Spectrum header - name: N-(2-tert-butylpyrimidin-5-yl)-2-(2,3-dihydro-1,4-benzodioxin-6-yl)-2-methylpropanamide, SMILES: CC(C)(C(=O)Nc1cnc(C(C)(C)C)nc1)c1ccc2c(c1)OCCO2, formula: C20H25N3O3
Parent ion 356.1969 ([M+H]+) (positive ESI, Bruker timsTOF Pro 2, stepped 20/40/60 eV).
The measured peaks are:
105.071 / 2 "C8H9+" | 136.053 / 3 | 136.088 / 2 "C7H10N3+" | 137.061 / 5 "C8H9O2+" | 137.095 / 5 "C9H13O+" | 149.060 / 22 "C9H9O2+" | 152.119 / 18 "C8H14N3+" | 177.092 / 38 "C11H13O2+" | 192.150 / 7 "C11H18N3+" | 220.145 / 2 "C12H18N3O+" | 356.198 / 100 "C20H26N3O3+"
Collision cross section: 197.3
